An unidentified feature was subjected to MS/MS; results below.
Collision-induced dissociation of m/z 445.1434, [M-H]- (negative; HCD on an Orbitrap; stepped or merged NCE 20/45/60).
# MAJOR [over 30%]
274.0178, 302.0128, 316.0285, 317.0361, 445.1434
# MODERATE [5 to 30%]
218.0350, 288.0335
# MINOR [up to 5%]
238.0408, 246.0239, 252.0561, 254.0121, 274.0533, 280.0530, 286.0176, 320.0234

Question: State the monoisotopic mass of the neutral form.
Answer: 446.1521
Question: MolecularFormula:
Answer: C22H24ClFN4O3
Question: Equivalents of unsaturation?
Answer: 12
Question: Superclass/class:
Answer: Diazanaphthalenes / Benzodiazines
Question: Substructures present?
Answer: methoxy; tertiary amine; aniline nitrogen; benzene ring; morpholine; pyrimidine; aryl fluoride
Question: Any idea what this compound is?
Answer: Gefitinib
Question: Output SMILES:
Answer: COc1cc2ncnc(Nc3ccc(F)c(Cl)c3)c2cc1OCCCN1CCOCC1
